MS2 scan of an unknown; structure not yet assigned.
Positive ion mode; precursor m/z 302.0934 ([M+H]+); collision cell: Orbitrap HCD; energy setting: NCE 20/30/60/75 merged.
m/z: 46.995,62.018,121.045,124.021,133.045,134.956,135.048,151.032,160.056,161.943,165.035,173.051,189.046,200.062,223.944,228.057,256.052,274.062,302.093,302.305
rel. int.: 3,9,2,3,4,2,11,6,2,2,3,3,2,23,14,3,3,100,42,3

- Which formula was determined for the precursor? C15H13FN3O3+
- Assign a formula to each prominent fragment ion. 274.062 C13H9FN3O3+; 256.052 C13H7FN3O2+; 200.062 C11H7FN3+
- State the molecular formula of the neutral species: C15H12FN3O3
- What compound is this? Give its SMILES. C(=O)(OCC)c1cn2cc(-c3ccc(F)cc3)[nH]c(=O)c2n1
- Best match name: ethyl 6-(4-fluorophenyl)-8-oxo-7H,8H-imidazo[1,2-a]pyrazine-2-carboxylate
